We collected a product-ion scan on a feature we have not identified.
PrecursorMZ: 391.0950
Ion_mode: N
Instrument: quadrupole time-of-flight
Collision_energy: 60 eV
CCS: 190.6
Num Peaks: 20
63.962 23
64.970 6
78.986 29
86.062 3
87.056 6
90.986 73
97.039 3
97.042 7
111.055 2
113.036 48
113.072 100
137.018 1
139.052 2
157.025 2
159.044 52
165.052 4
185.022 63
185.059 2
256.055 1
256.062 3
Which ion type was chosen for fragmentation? [M-H]-. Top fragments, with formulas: 185.022 C9H4F3O-, 113.072 C5H9N2O-, 113.036 C4H5N2O2-, 90.986 C2H3O2S-, 78.986 CH3O2S-. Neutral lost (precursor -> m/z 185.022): C7H14N2O3S. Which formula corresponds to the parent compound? C16H19F3N2O4S. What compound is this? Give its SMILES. CC(NC(=O)Cc1ccc(C(F)(F)F)cc1)C(=O)N1CCS(=O)(=O)CC1. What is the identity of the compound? N-[1-(1,1-dioxo-1lambda6-thiomorpholin-4-yl)-1-oxopropan-2-yl]-2-[4-(trifluoromethyl)phenyl]acetamide.
